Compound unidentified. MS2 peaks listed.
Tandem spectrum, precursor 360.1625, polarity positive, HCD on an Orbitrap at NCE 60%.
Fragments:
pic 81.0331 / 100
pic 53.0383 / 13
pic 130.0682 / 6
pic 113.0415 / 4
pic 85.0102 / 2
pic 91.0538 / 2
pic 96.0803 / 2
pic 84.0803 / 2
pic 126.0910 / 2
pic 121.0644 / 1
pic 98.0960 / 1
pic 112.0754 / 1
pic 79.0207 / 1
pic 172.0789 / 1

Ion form [M+H]+; neutral M computed as 360.1625 - 1.0073 = 359.1552.
Taking C20H25NO3S from the 30 candidates at 5 ppm (-0.8 ppm error, RDBE 9).
Main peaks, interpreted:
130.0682 C6H12NS+, loss of C14H14O3
113.0415 C6H9S+, loss of C14H17NO3
81.0331 C5H5O+, loss of C15H21NO2S
53.0383 C4H5+, loss of C16H21NO3S
The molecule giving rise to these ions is Cc1ccccc1OCC(=O)N1CCC(CSCc2ccco2)CC1 (C20H25NO3S).
